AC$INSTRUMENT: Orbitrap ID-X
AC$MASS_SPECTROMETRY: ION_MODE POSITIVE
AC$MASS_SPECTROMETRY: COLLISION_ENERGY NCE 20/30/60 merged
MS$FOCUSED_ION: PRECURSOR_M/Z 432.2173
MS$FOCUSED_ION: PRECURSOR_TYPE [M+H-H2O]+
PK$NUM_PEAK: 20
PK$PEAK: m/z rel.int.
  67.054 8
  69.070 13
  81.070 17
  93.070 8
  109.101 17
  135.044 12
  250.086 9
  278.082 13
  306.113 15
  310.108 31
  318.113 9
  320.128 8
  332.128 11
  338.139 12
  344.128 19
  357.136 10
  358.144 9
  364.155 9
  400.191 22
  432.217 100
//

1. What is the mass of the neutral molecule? 449.2202
2. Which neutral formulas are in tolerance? C27H31NO5 (+0.8 ppm), C17H32FN7O4S (-3.3 ppm), C17H37FNO9P (+3.5 ppm), C28H32FNOS (+3.8 ppm); 67 CHNOPSFCl formulas within 5 ppm
3. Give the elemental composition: C27H31NO5
4. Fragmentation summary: 400.191 C26H26NO3+, 344.128 C22H18NO3+, 310.108 C18H16NO4+
5. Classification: Phenylquinolines
6. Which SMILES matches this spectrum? OC1(c2ccc(OC)cc2)c2c(ccc3c2OC(C)(CCC=C(C)C)C=C3)NC(=O)C1OC
